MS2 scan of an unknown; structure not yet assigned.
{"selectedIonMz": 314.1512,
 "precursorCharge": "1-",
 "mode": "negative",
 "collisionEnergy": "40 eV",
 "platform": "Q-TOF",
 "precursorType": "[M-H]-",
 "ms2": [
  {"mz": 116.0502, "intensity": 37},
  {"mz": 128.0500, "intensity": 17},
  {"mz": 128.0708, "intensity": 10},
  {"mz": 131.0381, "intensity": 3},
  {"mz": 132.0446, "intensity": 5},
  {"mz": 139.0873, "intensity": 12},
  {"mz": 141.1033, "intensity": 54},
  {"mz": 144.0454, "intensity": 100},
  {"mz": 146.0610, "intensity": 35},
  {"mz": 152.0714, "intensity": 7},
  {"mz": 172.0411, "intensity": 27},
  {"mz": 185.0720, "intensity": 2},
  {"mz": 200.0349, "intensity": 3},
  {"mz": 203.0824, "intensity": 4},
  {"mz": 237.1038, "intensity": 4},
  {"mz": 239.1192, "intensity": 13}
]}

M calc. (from [M-H]-): 314.1512 + 1.0073 = 315.1585 Da
Searched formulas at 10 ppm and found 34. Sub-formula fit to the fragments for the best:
C17H21N3O3 +0.6 ppm, 100%
C10H21N9OS -1.6 ppm, 96%
C11H22N7O2P +3.9 ppm, 91%
C10H18FN9O2 +5.5 ppm, 92%
C13H17N9O +9.1 ppm, 84%
The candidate C17H21N3O3 wins on explained fragment intensity; error +0.6 ppm, RDBE 9.
Diagnostic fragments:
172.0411 C10H6NO2-, loss of C7H14N2O
146.0610 C9H8NO-, loss of C8H12N2O2
144.0454 C9H6NO-, loss of C8H14N2O2
141.1033 C7H13N2O-, loss of C10H7NO2
116.0502 C8H6N-, loss of C9H14N2O3
Substructures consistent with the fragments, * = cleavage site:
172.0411 *C(=O)CC1C(=O)Nc2ccccc21
146.0610 *CC1C(=O)Nc2ccccc21
144.0454 *CC1C(=O)Nc2ccccc21
141.1033 *N1CCCCC1C(=O)NC
The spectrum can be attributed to N-methyl-1-[2-(2-oxo-2,3-dihydro-1H-indol-3-yl)acetyl]piperidine-2-carboxamide, C17H21N3O3, CNC(=O)C1CCCCN1C(=O)CC1C(=O)Nc2ccccc21.
